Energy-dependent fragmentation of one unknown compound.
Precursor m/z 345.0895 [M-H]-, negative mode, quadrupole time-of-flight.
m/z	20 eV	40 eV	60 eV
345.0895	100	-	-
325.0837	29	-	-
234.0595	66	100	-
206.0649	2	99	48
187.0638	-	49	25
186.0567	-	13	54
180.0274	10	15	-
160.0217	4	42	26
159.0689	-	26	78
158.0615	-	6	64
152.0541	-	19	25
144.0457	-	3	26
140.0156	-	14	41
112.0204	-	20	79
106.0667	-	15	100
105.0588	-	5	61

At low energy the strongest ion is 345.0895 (C15H16F3N2O2S-), but at high energy 106.0667 (C7H8N-) outgrows it.
- Top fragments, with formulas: 325.0837 C15H15F2N2O2S-, 234.0595 C12H12NO2S-, 206.0649 C11H12NOS-, 187.0638 C11H9NO2-, 180.0274 C6H5F3NO2-, 160.0217 C6H4F2NO2-, 159.0689 C10H9NO-, 158.0615 C10H8NO-
- Empirical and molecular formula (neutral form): C15H17F3N2O2S
- Compound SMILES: CSCc1cccc(NC(=O)C2CC(=O)N(CC(F)(F)F)C2)c1
